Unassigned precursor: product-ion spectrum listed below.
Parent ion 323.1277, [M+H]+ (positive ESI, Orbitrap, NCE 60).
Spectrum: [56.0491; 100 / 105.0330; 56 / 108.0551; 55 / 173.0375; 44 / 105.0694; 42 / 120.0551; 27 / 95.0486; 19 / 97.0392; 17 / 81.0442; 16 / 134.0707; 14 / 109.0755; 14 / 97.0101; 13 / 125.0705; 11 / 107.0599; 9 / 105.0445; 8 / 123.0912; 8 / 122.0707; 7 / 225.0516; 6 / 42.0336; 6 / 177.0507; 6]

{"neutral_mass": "322.1212", "precursor_ion": "C13H19N6O2S+", "fragments": "173.0375 C6H9N2O2S+; 108.0551 C5H6N3+; 56.0491 C3H6N+", "formula": "C13H18N6O2S", "rdbe": "8", "groups": "sulfonamide; pyrazole", "smiles": "Cc1nn(C)c(C)c1S(=O)(=O)NC1CN(c2cnccn2)C1"}
